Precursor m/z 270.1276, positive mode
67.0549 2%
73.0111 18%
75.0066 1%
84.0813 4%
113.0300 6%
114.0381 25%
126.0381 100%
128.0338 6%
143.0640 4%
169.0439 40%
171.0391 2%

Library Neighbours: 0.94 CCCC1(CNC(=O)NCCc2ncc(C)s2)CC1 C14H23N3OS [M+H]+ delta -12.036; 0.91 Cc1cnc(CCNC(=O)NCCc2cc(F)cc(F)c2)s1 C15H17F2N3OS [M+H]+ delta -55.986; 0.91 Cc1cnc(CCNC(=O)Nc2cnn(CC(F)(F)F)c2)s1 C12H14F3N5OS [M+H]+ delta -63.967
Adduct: [M+H]+
Formula: C12H19N3O2S
Fragments: 169.0439 C7H9N2OS+; 126.0381 C6H8NS+; 114.0381 C5H8NS+
Groups: alcohol, urea, thiazole
Smiles: Cc1cnc(CCNC(=O)NCC(O)C2CC2)s1
Instrument: Bruker timsTOF Pro 2
Collision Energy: 40 eV
Ccs: 163.2
